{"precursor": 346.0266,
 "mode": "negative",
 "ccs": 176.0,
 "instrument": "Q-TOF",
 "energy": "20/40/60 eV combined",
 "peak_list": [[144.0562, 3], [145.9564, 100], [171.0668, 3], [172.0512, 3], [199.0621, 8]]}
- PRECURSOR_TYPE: [M-H]-
- Neutral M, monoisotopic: 347.0341
- PRECURSOR_FORMULA: C15H10Cl2N5O-
- Fragment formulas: 199.0621 C10H7N4O-, 171.0668 C9H7N4-, 145.9564 C5H2Cl2N-
- Annotate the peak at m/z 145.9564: C5H2Cl2N-
- Loss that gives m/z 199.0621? C5H3Cl2N
- MolecularFormula: C15H11Cl2N5O
- What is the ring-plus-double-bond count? 12
- Present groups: amide; benzene ring; pyridine; aryl chloride
- Inferred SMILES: O=C(NCc1cccc(-n2cncn2)c1)c1c(Cl)cncc1Cl
- Compound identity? 3,5-dichloro-N-{[3-(1H-1,2,4-triazol-1-yl)phenyl]methyl}pyridine-4-carboxamide
